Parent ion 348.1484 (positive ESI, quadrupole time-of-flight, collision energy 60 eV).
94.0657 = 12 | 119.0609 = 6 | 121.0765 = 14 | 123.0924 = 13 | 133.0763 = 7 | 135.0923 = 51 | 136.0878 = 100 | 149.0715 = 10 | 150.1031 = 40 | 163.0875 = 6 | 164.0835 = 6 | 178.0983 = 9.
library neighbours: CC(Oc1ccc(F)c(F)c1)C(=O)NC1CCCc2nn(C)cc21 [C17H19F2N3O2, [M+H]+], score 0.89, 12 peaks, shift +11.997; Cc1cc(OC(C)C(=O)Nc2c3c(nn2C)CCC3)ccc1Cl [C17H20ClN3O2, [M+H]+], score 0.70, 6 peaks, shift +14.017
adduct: [M+H]+
formula: C18H22ClN3O2
fragments: 150.1031 C8H12N3+, 136.0878 C7H10N3+, 135.0923 C8H11N2+
smiles: C(C)(Oc1ccc(Cl)cc1C)C(=O)NC1CCCc2nn(C)cc21
